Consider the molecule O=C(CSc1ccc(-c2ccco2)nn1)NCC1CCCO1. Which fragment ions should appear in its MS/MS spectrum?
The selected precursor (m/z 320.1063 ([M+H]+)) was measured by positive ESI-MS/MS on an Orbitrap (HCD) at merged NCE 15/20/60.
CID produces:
{"peakList": {"91.0541": 0.06,"163.0212": 0.04,"191.0274": 0.58,"219.0223": 1.00,"320.1073": 0.02}}
